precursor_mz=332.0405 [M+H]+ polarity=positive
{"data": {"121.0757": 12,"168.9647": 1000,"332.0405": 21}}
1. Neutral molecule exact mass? 331.0320
2. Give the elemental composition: C15H14BrN3O
3. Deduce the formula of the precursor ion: C15H15BrN3O+
4. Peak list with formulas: 168.9647 C7H6Br+
5. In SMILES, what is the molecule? O=C(NCc1ccc(Br)cc1)c1cc(C2CC2)ncn1
6. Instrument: Orbitrap ID-X
7. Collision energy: NCE 30%
